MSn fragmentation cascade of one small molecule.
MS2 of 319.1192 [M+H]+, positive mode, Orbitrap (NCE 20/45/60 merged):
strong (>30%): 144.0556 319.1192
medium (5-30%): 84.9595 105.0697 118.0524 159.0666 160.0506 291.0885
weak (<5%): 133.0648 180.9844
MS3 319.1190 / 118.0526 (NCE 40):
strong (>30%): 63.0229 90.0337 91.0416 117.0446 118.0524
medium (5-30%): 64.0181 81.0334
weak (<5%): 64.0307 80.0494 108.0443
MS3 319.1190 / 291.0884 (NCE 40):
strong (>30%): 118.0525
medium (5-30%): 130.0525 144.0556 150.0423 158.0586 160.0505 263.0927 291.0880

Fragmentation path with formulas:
C18H15N4O2+, minus C11H9N2O2 gives C7H6N2+
C18H15N4O2+, minus C2H4 gives C16H11N4O2+
Q: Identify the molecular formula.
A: C18H14N4O2
Q: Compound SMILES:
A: c1ccc2c(c1)OCCC2c1nc(-c2ccc3nc[nH]c3c2)no1
